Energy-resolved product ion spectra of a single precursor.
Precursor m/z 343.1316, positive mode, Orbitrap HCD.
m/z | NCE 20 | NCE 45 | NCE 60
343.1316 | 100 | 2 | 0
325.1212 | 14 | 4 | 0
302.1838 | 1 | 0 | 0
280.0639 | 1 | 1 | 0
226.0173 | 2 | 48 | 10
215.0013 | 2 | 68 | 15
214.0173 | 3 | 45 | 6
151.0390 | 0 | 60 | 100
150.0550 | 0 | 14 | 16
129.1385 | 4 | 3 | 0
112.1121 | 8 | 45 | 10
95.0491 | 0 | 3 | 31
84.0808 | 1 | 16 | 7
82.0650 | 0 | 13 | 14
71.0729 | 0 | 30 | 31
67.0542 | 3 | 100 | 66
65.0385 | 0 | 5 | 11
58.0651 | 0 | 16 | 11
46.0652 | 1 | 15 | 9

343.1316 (C15H23N2O5S+) rules the low-energy spectrum, and 151.0390 (C8H7O3+) rules the high-energy one.
Precursor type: [M+H]+. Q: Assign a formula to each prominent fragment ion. 325.1212 C15H21N2O4S+, 226.0173 C9H8NO4S+, 215.0013 C8H7O5S+, 214.0173 C8H8NO4S+, 151.0390 C8H7O3+, 112.1121 C7H14N+, 95.0491 C6H7O+, 84.0808 C5H10N+. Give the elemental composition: C15H22N2O5S. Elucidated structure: N(CC1CC(N(C)C)C1)S(=O)(=O)c1cc(OC)ccc1C(=O)O.
